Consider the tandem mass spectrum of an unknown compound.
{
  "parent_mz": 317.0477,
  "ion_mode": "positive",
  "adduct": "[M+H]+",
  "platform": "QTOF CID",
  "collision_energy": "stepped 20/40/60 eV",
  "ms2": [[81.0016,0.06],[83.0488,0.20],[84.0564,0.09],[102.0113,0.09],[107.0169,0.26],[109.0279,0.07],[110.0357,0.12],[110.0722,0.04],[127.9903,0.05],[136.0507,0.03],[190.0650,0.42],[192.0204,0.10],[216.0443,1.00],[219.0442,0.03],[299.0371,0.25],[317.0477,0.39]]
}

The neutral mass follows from [M+H]+ as 317.0477 - 1.0073 = 316.0404 Da.
Formula: C11H13ClN4O3S, +2.3 ppm, RDBE 7 (one of 82 candidates at 10 ppm).
Main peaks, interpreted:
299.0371 C11H12ClN4O2S+, loss of water (H2O)
216.0443 C7H10N3O3S+, loss of C4H4ClN
190.0650 C6H12N3O2S+, loss of C5H2ClNO
110.0357 C4H4N3O+, loss of C7H10ClNO2S
107.0169 C3H7O2S+, loss of C8H7ClN4O
Rough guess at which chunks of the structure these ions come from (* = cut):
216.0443 *C(=O)Nc1ccn(CCS(C)(=O)=O)n1
190.0650 *Nc1ccn(CCS(C)(=O)=O)n1
110.0357 *C(=O)Nc1ccn(*)n1
107.0169 *CCS(C)(=O)=O
Compound: CS(=O)(=O)CCn1ccc(NC(=O)c2cc(Cl)c[nH]2)n1; Formula: C11H13ClN4O3S
